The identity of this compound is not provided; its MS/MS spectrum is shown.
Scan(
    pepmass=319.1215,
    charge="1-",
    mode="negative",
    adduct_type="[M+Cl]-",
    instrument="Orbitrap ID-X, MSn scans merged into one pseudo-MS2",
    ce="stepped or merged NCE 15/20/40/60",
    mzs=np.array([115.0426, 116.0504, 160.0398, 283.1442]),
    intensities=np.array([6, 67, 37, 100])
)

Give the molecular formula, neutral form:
C17H20N2O2
Identify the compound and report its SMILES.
CN1C2CCC1CC(OC(=O)c1c[nH]c3ccccc13)C2
Name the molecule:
tropisetron
